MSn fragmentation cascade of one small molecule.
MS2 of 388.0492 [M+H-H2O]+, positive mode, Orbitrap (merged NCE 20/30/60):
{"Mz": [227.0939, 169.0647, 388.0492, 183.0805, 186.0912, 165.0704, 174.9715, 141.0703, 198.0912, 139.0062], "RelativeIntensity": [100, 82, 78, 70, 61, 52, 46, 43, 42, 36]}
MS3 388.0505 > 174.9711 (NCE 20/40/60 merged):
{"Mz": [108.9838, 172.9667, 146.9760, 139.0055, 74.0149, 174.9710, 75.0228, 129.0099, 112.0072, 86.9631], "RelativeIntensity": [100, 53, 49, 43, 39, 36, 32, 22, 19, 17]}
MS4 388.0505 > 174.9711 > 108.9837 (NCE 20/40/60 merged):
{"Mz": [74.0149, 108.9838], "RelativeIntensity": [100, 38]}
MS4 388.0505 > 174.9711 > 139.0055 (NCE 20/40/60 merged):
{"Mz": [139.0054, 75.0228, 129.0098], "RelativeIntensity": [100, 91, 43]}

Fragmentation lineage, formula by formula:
C20H16Cl2NO3+ -(C13H11NO2)-> C7H5Cl2O+ -(CH3ClO)-> C6H2Cl+
FORMULA: C20H17Cl2NO4
SMILES: O=C(COc1ccc(Cl)cc1Cl)NCC(O)c1ccc(-c2ccco2)cc1
